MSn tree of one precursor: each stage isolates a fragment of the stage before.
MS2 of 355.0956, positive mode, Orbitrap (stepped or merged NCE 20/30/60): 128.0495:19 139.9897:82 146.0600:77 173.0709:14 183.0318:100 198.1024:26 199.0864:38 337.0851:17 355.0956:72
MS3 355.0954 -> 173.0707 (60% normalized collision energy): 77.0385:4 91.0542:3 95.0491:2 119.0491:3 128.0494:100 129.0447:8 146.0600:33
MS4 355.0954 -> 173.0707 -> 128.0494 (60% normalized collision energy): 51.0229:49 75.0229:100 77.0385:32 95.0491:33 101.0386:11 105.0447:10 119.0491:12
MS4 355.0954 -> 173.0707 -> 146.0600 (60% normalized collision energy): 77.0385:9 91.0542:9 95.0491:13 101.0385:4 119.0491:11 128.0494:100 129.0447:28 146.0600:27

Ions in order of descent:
C18H16ClN4O2+ -(C8H7ClN2O)-> C10H9N2O+ -(CH3NO)-> C9H6N+
C18H16ClN4O2+ -(C8H7ClN2O)-> C10H9N2O+ -(CHN)-> C9H8NO+
{"adduct": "[M+H]+", "formula": "C18H15ClN4O2", "smiles": "O=C(NCCNC(=O)c1cccnc1Cl)c1ccc2ccccc2n1", "name": "N-(2-{[(2-chloro-3-pyridinyl)carbonyl]amino}ethyl)-2-quinolinecarboxamide"}
